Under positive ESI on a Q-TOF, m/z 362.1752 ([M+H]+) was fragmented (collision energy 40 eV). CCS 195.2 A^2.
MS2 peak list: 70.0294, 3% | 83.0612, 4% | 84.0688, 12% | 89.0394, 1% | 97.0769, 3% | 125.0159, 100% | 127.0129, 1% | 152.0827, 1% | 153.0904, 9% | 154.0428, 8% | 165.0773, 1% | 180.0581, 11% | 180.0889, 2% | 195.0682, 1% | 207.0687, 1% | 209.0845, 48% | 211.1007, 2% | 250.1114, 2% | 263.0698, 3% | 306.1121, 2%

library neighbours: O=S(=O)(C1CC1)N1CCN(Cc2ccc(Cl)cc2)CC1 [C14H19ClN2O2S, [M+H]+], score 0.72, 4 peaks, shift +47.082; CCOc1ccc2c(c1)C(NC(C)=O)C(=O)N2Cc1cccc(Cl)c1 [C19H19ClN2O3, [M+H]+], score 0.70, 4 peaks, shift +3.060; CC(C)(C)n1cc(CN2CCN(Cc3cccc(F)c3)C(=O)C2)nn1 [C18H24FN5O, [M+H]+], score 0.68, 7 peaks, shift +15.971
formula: C18H24ClN5O
fragments: 209.0845 C11H14ClN2+, 180.0581 C10H11ClN+, 154.0428 C8H9ClN+, 125.0159 C7H6Cl+, 84.0688 C4H8N2+, 83.0612 C4H7N2+
groups: amide, tertiary amine, benzene ring, piperazine, aryl chloride
smiles: CC(C)(C)n1cc(C(=O)N2CCN(Cc3cccc(Cl)c3)CC2)nn1
